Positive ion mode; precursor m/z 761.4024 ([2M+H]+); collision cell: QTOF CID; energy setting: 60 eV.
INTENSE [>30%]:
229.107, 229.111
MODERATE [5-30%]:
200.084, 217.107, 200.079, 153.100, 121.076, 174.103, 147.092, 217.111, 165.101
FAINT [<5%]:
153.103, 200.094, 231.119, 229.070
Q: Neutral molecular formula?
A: C20H24N6O2
Q: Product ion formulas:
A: 229.107 C12H13N4O+, 217.107 C11H13N4O+, 121.076 C7H9N2+
Q: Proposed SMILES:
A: CCc1c(C(=O)NCC2CCCOC2c2cn[nH]c2)cnn1-c1ccccn1
